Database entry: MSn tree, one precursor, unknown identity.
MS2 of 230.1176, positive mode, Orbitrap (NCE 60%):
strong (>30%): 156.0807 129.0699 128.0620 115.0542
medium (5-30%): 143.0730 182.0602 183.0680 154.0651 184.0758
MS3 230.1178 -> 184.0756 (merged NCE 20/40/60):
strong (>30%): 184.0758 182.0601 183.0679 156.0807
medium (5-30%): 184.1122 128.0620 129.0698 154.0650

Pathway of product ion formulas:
C14H16NO2+ -(C2H6O)-> C12H10NO+
PRECURSOR_TYPE: [M+H]+. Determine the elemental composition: C14H15NO2. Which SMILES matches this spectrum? CCn1cc(-c2ccccc2)c(C(=O)O)c1C.
